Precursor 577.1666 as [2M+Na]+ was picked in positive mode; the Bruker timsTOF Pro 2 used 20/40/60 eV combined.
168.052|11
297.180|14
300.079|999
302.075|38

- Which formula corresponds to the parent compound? C13H15N3O2S
